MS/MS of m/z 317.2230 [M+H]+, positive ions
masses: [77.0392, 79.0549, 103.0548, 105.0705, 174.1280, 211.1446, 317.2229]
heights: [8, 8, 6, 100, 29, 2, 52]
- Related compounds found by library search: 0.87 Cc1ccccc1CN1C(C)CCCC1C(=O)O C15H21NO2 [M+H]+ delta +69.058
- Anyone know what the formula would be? C19H28N2O2
- Top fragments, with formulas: 174.1280 C12H16N+; 105.0705 C8H9+; 77.0392 C6H5+
- Marker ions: 77.0392 = phenyl
- Proposed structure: Cc1ccccc1CN1CCCC1C(=O)NCC1CCOCC1
- Known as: 1-[(2-methylphenyl)methyl]-N-[(oxan-4-yl)methyl]pyrrolidine-2-carboxamide
- Which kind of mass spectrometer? Bruker timsTOF Pro 2
- Which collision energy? stepped 20/40/60 eV
- Collision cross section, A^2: 179.1
